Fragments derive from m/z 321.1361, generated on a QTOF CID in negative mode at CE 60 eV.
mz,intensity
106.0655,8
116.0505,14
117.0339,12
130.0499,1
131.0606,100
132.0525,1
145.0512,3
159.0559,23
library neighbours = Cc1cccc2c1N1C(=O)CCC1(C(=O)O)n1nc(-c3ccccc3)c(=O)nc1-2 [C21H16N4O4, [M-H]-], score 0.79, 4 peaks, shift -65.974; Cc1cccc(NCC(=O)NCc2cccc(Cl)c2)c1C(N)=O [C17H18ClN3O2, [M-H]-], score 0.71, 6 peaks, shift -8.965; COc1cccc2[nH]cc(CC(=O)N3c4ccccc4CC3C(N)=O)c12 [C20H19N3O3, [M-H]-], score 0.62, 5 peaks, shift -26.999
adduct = [M-H]-
neutral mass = 322.1430
formula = C18H18N4O2
fragments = 159.0559 C9H7N2O-; 131.0606 C8H7N2-; 116.0505 C8H6N-
smiles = c1ccc(C)c(C(N)=O)c1NCc1nnc(Cc2ccccc2)o1
name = 2-{[(5-benzyl-1,3,4-oxadiazol-2-yl)methyl]amino}-6-methylbenzamide
